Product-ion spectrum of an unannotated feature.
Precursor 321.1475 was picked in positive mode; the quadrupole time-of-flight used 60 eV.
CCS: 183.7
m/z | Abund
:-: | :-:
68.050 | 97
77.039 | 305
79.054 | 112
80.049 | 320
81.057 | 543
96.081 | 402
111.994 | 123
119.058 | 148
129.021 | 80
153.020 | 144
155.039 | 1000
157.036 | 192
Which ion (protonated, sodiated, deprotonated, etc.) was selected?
[M+H]+
Formula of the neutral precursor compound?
C16H21ClN4O
Proposed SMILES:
O=C(C1CC2CNCC21)N1CCN(c2ncccc2Cl)CC1
